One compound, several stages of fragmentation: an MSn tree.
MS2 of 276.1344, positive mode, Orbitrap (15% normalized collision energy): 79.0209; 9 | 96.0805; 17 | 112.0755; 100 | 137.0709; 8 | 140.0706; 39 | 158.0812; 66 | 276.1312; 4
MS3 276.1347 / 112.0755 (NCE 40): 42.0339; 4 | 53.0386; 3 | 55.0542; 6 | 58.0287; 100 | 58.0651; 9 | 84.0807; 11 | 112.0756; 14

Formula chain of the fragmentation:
C14H18N3O3+, minus C8H8N2O2 gives C6H10NO+
adduct	[M+H]+
formula	C14H17N3O3
smiles	Cc1cc(-c2noc(C3(C(=O)NC)CCC3)n2)c(C)o1
